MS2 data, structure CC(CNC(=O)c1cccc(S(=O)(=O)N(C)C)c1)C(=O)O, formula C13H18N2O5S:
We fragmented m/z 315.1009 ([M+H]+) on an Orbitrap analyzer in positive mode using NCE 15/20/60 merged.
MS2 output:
large (>30%) | 105.0331	212.0378	297.0906
medium (5-30%) | 41.0385	65.0383	69.0333	77.0382	95.0488	108.0804	120.0202	121.0280	168.9951	241.0642	315.1013
small (<5%) | 93.0331	230.0483
